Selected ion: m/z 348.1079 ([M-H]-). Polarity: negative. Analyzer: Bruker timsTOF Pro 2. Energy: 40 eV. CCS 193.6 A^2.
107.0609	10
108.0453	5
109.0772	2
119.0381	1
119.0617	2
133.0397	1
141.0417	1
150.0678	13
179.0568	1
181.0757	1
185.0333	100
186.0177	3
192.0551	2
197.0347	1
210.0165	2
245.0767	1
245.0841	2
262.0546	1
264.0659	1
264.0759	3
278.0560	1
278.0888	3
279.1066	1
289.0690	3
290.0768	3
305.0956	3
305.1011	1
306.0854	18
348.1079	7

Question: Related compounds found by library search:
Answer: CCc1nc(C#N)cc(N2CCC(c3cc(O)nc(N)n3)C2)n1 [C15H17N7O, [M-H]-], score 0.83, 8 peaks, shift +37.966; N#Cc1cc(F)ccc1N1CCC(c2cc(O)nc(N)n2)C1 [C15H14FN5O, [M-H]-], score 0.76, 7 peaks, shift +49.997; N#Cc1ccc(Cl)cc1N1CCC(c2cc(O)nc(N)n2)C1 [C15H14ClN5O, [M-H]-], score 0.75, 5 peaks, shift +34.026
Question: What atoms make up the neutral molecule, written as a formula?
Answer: C16H14F3N5O
Question: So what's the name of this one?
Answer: 3-[3-(2-amino-6-hydroxypyrimidin-4-yl)pyrrolidin-1-yl]-4-(trifluoromethyl)benzonitrile
Question: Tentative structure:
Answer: Nc1nc(O)cc(C2CCN(c3cc(C#N)ccc3C(F)(F)F)C2)n1
